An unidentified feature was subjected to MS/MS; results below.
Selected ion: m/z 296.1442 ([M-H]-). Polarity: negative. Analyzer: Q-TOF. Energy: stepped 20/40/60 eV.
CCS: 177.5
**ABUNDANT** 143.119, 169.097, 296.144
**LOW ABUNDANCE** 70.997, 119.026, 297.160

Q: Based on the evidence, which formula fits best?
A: C14H23N3O2S
Q: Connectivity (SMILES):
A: CCc1nc(CC(=O)NC(C)C(=O)NC(C)(C)C)cs1
